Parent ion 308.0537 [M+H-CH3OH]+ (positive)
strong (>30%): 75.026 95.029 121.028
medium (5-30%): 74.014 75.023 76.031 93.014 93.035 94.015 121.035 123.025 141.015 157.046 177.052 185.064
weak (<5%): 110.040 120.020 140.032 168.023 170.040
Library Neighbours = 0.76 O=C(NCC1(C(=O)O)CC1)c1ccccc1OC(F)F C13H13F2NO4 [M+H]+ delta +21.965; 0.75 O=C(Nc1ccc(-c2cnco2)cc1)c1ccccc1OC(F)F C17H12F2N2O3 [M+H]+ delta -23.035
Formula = C16H12F3NO4
Fragments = 141.015 C7H3F2O+; 121.028 C7H5O2+; 95.029 C6H4F+; 75.023 C6H3+; 74.014 C6H2+
Smiles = COC(=O)c1cc(NC(=O)c2ccccc2OC(F)F)ccc1F
Instrument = Bruker timsTOF Pro 2
Collision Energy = 60 eV
Ccs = 161.4
